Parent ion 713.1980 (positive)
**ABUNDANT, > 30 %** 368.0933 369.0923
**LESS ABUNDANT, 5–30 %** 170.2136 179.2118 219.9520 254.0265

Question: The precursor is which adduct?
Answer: [2M+Na]+
Question: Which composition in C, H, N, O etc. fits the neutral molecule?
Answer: C18H19NO4S
Question: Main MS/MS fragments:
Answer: 368.0933 C18H19NNaO4S+, 254.0265 C14H8NO2S+
Question: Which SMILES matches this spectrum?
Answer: O=C(Nc1ccccc1CS(=O)(=O)c1ccccc1)C1CCOC1
Question: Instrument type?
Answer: Bruker timsTOF Pro 2
Question: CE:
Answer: 40 eV
Question: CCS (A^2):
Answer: 248.8
